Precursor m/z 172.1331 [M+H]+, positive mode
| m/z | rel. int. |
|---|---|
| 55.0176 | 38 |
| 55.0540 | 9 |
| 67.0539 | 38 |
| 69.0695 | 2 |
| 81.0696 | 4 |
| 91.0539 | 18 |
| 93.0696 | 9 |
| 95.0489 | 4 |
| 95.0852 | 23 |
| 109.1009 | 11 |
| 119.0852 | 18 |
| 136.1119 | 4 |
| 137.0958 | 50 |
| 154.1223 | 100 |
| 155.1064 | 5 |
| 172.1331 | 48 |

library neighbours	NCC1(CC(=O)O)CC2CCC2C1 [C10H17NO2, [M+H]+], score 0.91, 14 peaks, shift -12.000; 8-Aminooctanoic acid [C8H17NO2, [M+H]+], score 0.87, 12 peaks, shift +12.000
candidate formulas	C9H17NO2 (-0.6 ppm)
formula	C9H17NO2
fragments	154.1223 C9H16NO+, 137.0958 C9H13O+, 119.0852 C9H11+, 109.1009 C8H13+, 95.0852 C7H11+, 67.0539 C5H7+, 55.0540 C4H7+, 55.0176 C3H3O+
rdbe	2
name	gabapentin
smiles	NCC1(CC(=O)O)CCCCC1
instrument	Orbitrap ID-X
collision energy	merged NCE 20/30/60
